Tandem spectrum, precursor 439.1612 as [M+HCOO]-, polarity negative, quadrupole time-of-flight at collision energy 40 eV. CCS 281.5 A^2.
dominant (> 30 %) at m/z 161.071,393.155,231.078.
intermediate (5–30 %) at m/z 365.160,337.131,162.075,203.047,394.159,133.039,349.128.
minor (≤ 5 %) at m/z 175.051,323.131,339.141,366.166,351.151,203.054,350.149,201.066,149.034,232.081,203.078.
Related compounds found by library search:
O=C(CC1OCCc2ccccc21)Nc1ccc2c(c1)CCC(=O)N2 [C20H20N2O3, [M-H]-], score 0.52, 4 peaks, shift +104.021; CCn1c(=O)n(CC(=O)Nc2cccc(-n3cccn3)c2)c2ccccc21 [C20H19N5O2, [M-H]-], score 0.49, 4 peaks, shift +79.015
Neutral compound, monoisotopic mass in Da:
394.1641
Suggest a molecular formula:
C21H22N4O4
What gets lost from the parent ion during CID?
CH2O2 (formic acid from the adduct) to 393.155
Report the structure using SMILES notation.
CCn1c(=O)n(CCC(=O)Nc2ccc3c(c2)NC(=O)C(C)O3)c2ccccc21
